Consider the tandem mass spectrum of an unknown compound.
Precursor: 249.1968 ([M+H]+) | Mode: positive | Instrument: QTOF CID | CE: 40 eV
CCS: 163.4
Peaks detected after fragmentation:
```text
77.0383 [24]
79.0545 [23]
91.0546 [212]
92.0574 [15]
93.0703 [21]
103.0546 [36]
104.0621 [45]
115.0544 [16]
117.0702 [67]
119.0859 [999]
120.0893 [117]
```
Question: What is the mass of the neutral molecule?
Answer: 248.1889
Question: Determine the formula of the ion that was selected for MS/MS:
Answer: C15H25N2O+
Question: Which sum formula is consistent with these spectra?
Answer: C15H24N2O
Question: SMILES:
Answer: Cc1ccc(CNC(C)(C(N)=O)C(C)C)cc1C
